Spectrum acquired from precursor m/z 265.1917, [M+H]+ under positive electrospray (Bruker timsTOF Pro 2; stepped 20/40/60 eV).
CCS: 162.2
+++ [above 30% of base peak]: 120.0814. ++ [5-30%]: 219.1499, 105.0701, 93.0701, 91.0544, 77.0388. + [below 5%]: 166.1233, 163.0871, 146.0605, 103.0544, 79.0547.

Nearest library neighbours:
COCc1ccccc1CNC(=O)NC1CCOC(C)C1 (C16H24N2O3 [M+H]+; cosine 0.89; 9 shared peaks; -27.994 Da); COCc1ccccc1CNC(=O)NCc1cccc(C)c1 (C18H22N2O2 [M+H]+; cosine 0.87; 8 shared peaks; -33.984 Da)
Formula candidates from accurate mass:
C8H24N8S (-0.2 ppm), C15H24N2O2 (+2.4 ppm), C13H29O3P (-3.8 ppm), C14H29ClO2 (-4.5 ppm); 7 CHNOPSFCl formulas within 10 ppm
Formula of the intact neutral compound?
C15H24N2O2
Assign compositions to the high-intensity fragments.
219.1499 C13H19N2O+, 166.1233 C10H16NO+, 163.0871 C9H11N2O+, 120.0814 C8H10N+, 105.0701 C8H9+, 93.0701 C7H9+, 91.0544 C7H7+, 77.0388 C6H5+
2D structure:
CCOCc1ccccc1CNC(=O)NC(C)CC
